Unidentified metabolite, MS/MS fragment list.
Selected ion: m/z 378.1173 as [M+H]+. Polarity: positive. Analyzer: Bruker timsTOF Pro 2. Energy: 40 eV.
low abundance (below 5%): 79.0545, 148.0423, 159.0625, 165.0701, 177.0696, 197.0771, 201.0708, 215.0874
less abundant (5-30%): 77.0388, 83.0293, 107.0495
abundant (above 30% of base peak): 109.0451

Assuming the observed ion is [M+H]+, M is 378.1173 - 1.0073 = 377.1100 Da.
Mass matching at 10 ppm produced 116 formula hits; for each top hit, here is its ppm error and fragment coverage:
C17H14F3N5O2 +0.2 ppm, 100%
C19H20FNO4S +0.8 ppm, 100%
C11H16FN7O7 +1.3 ppm, 100%
C12H17F6N5S -2.3 ppm, 100%
Explained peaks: C19H20FNO4S ties C17H14F3N5O2. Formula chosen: C19H20FNO4S (+0.8 ppm, RDBE 10).
Explaining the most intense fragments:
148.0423 C5H10NO2S+, loss of C14H11FO2
109.0451 C7H6F+, loss of C12H15NO4S; fluorobenzyl
107.0495 C7H7O+, loss of C12H14FNO3S
77.0388 C6H5+, loss of C13H16FNO4S; phenyl
Final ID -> O=C(COc1ccccc1)N(Cc1cccc(F)c1)C1CCS(=O)(=O)C1 | C19H20FNO4S
